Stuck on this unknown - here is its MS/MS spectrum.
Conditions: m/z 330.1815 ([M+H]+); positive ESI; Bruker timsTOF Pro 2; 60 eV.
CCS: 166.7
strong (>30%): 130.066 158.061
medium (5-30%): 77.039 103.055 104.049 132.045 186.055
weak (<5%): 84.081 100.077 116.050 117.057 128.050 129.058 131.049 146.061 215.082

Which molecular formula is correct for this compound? C18H23N3O3. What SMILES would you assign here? CN(C)CC1CN(C(=O)Cn2ccc(=O)c3ccccc32)CCO1. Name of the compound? 1-(2-{2-[(dimethylamino)methyl]morpholin-4-yl}-2-oxoethyl)-1,4-dihydroquinolin-4-one.
